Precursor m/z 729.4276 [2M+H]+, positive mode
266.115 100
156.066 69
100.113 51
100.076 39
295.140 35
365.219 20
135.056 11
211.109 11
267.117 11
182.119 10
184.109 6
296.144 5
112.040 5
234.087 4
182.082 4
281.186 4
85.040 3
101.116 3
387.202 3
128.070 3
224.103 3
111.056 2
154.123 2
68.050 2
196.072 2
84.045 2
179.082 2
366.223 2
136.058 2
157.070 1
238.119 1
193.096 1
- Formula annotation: C18H28N4O4
- What's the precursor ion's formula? C36H57N8O8+
- Predicted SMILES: CCC(CC)N1CC(C(=O)N2CC(OC)CC2c2nnc(C)o2)CC1=O
- Which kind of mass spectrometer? Bruker timsTOF Pro 2
- Energy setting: 60 eV
- CCS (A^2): 260.8
